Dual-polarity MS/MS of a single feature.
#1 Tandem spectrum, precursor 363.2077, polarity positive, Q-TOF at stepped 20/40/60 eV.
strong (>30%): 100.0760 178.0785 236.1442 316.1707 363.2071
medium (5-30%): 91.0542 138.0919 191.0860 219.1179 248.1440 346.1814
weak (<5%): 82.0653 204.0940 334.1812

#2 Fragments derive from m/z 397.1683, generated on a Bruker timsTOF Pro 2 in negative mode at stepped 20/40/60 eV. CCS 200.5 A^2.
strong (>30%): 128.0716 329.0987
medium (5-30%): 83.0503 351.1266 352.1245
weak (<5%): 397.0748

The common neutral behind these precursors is 362.2004 from 363.2077 as [M+H]+; 362.1989 from 397.1683 as [M+Cl]-.
What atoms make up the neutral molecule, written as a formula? C23H26N2O2. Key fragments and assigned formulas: from the [M+H]+ precursor, 316.1707 C22H22NO+; 236.1442 C17H18N+; 178.0785 C14H10+; 138.0919 C8H12NO+; 100.0760 C5H10NO+. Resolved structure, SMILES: NC1(C(=O)NCC2CC3c4ccccc4C2c2ccccc23)CCOCC1.
